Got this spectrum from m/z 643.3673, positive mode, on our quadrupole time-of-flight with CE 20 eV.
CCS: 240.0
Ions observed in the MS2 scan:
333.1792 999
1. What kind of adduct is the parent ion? [2M+Na]+
2. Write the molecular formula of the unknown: C16H26N2O4
3. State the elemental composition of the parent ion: C32H52N4NaO8+
